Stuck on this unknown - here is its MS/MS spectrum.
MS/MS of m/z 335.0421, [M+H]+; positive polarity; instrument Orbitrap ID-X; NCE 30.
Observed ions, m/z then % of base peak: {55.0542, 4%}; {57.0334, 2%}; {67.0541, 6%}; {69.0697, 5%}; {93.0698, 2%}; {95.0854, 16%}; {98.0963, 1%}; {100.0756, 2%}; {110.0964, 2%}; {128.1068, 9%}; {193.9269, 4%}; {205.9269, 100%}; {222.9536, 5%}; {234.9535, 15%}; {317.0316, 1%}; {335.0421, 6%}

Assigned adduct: [M+H]+. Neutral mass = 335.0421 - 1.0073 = 334.0348 Da.
The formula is C12H19BrN2O2S (-0.7 ppm, RDBE 4).
Interpreting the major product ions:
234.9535 C6H8BrN2OS+, loss of C6H12O
205.9269 C5H5BrNOS+, loss of C7H15NO
128.1068 C7H14NO+, loss of C5H6BrNOS
95.0854 C7H11+, loss of C5H9BrN2O2S
67.0541 C5H7+, loss of C7H13BrN2O2S
Which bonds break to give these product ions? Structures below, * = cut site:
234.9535 *CNCc1snc(OC)c1Br
205.9269 *Cc1snc(OC)c1Br
128.1068 *NCC(CO)CC1CC1
95.0854 *CC(C*)CC1CC1
Solution: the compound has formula C12H19BrN2O2S and SMILES COc1nsc(CNCC(CO)CC2CC2)c1Br.
Isomers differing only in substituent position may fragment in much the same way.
